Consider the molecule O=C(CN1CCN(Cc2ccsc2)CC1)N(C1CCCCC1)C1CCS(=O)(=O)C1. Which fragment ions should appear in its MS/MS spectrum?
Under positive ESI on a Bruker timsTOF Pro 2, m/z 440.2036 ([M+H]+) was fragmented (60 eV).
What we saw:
mass: [70.065, 85.076, 97.011, 97.076, 98.084, 99.006, 111.027, 152.053, 195.096]
h: [31, 33, 999, 119, 65, 47, 43, 34, 190]
annotation: ["C4H8N+", "C4H9N2+", "C5H5S+", "C5H9N2+", "C5H10N2+", null, "C6H7S+", "C8H10NS+", "C10H15N2S+"]
